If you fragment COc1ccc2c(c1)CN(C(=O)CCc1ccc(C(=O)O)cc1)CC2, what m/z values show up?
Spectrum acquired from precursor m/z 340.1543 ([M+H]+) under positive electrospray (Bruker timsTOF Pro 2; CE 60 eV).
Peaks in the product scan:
105.0700 100 C8H9+
103.0545 79 C8H7+
135.0807 67 C9H11O+
107.0491 64 C7H7O+
77.0385 56 C6H5+
79.0545 49 C6H7+
135.0441 43 C8H7O2+
131.0493 37 C9H7O+
Ion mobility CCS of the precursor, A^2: 181.0
